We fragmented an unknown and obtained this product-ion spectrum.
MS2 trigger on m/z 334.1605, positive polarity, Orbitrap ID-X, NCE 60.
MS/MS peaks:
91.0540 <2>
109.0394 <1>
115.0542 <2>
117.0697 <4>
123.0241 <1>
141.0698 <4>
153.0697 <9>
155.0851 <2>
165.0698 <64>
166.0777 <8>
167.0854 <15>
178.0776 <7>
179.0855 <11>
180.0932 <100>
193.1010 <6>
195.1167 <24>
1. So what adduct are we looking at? [M+H]+
2. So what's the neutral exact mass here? 333.1529
3. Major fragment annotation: 195.1167 C15H15+; 180.0932 C14H12+; 179.0855 C14H11+
4. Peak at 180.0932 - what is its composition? C14H12+
5. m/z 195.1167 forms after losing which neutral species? C7H6FNO
6. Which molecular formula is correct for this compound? C22H20FNO
7. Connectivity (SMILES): Cc1ccc(C)c(C(NC(=O)c2ccc(F)cc2)c2ccccc2)c1
8. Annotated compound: N-[(2,5-dimethylphenyl)(phenyl)methyl]-4-fluorobenzamide
